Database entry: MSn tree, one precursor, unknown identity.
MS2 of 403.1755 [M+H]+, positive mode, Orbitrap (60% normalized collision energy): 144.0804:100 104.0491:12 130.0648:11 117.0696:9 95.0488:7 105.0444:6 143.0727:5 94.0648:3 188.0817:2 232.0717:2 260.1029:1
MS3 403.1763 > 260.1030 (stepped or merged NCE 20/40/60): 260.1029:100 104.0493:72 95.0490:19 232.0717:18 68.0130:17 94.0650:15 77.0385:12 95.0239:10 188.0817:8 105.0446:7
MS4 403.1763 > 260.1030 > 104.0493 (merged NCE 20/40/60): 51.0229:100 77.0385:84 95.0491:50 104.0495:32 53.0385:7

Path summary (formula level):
C23H23N4O3+ -(C10H9N)-> C13H14N3O3+
Molecular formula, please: C23H22N4O3
Structural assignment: CCOC(=O)c1nn(-c2ccccc2)c(=O)cc1NCCc1c[nH]c2ccccc12
